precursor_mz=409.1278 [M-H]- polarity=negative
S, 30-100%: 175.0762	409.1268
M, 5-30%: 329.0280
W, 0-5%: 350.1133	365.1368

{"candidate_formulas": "C19H23F5O2S (+2.9 ppm), C23H22O7 (-3.6 ppm), C15H24ClFN4O6 (-4.3 ppm); 93 CHNOPSFCl formulas within 5 ppm", "formula": "C23H22O7", "instrument": "Orbitrap ID-X", "collision_energy": "NCE 20%"}
